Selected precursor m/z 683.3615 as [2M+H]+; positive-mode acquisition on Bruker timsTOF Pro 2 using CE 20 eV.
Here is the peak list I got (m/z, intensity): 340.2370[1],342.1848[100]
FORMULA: C16H27N3O3S
PRECURSOR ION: C32H55N6O6S2+
FRAGMENTS: 342.1848 C16H28N3O3S+
